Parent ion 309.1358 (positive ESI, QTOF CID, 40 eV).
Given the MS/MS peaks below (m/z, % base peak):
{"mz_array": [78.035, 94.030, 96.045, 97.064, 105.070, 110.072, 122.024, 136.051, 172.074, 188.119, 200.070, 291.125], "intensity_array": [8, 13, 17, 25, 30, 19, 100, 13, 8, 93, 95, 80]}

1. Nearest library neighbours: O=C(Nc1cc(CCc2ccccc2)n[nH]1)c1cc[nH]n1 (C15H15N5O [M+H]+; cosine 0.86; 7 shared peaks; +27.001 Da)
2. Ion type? [M+H]+
3. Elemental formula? C17H16N4O2
4. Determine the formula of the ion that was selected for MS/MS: C17H17N4O2+
5. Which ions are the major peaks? 291.125 C17H15N4O+, 188.119 C11H14N3+, 136.051 C6H6N3O+, 122.024 C6H4NO2+, 110.072 C5H8N3+, 105.070 C8H9+, 96.045 C5H6NO+, 94.030 C5H4NO+
6. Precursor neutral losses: H2O (water) to 291.125
7. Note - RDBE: 12
8. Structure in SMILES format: O=C(Nc1cc(CCc2ccccc2)n[nH]1)c1ccc(O)nc1
